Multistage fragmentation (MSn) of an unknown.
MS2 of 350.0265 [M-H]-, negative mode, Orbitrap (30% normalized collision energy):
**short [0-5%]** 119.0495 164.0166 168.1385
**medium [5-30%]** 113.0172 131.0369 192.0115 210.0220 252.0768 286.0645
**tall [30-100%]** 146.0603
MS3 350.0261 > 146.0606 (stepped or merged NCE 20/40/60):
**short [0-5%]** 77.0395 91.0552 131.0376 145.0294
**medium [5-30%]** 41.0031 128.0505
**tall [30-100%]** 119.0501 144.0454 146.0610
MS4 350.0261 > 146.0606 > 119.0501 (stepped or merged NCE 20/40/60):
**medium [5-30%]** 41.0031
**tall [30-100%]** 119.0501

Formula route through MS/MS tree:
C14H12N3O4S2- -(C5H4N2O3S2)-> C9H8NO- -(CHN)-> C8H7O-
Q: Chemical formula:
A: C14H13N3O4S2
Q: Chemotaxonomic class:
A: Organoheterocyclic compounds / Benzothiazines
Q: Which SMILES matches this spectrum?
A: Cc1cnc(NC(=O)C2=C(O)c3ccccc3S(=O)(=O)N2C)s1
Q: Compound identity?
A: meloxicam
